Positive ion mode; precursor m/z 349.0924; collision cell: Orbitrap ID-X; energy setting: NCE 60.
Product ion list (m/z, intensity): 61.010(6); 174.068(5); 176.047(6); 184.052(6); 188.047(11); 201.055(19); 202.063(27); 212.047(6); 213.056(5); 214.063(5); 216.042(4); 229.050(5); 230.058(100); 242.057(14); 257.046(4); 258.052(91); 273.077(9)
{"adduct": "[M+H]+", "neutral_mass": "348.0845", "candidate_formulas": "C17H16O8 (+1.7 ppm), C10H14ClFN8O3 (-2.9 ppm), C11H26ClN2O2PS2 (-3.0 ppm), C15H21FO4S2 (-4.0 ppm); 55 CHNOPSFCl formulas within 5 ppm", "formula": "C17H16O8", "class": "Benzenoids > Benzene and substituted derivatives > Diphenylethers", "smiles": "COC(=O)c1c(O)cc(C)cc1Oc1c(OC)cc(O)cc1C(=O)O"}
